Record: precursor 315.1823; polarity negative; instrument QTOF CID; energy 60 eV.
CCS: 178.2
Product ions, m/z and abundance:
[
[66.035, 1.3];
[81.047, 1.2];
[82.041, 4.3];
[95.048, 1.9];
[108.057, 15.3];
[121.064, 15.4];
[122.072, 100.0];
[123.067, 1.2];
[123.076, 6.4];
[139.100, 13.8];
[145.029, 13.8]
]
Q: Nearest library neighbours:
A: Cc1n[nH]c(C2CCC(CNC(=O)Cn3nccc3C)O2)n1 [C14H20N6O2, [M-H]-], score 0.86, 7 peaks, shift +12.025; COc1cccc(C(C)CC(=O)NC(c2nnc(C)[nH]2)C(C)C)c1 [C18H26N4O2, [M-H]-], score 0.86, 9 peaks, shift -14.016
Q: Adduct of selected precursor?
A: [M-H]-
Q: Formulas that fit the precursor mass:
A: C17H24N4O2 (-1.1 ppm), C14H25FN4O3 (-4.7 ppm), C13H20N10 (+7.4 ppm); 19 CHNOPSFCl formulas within 10 ppm
Q: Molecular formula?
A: C17H24N4O2
Q: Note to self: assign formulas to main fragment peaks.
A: 139.100 C6H11N4-; 122.072 C6H8N3-; 121.064 C8H9O-; 108.057 C5H6N3-; 82.041 C3H4N3-
Q: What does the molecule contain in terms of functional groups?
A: amide, methoxy, benzene ring
Q: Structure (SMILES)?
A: CCC(NC(=O)CC(C)c1cccc(OC)c1)c1nc(C)n[nH]1
